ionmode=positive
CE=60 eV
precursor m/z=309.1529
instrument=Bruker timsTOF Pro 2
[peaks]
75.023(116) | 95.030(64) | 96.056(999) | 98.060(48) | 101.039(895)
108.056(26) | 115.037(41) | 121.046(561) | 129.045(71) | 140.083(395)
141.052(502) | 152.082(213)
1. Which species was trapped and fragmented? [M+H]+
2. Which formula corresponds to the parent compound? C15H18F2N4O
3. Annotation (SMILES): CC(NCc1nnc2n1CCOCC2)c1ccc(F)cc1F
4. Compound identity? [(1S)-1-(2,4-difluorophenyl)ethyl]({5H,6H,8H,9H-[1,2,4]triazolo[4,3-d][1,4]oxazepin-3-yl}methyl)amine
